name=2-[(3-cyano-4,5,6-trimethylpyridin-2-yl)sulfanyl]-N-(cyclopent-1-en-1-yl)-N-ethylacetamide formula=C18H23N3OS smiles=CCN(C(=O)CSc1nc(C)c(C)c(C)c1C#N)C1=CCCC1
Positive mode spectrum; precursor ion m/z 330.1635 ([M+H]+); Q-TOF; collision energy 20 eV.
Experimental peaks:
(112.1126,0.29) (191.0643,0.21) (219.0593,1.00) (221.0562,0.06) (330.1637,0.08)
Collision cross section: 182.9
